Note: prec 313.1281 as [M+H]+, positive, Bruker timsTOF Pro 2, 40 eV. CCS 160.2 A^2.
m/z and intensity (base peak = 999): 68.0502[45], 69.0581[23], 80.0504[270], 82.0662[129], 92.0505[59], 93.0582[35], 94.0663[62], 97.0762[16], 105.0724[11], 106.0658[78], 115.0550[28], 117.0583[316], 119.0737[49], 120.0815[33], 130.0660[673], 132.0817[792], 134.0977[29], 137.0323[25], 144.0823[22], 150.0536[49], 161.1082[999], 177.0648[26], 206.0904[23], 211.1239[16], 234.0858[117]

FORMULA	C14H15F3N4O
SMILES	FC(F)(F)Cc1noc(CN2CCCC2c2cccnc2)n1
